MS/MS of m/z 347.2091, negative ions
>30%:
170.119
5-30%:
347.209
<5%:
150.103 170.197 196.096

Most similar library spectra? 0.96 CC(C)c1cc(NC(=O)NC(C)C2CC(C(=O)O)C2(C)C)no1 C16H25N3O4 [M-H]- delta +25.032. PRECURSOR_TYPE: [M-H]-. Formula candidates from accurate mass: C18H28N4O3 (+0.7 ppm), C12H29N8O2P (+3.6 ppm), C16H27F3N4O (+7.7 ppm); 21 CHNOPSFCl formulas within 10 ppm. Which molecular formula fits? C18H28N4O3. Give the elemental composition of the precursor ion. C18H27N4O3-. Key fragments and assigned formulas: 170.119 C9H16NO2-. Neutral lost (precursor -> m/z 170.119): C9H11N3O. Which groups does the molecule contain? carboxylic acid; urea; pyridine. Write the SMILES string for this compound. Cc1ccc(NC(=O)NC(C)C2CC(C(=O)O)C2(C)C)c(N(C)C)n1. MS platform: Bruker timsTOF Pro 2. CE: 20 eV. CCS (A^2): 190.7.
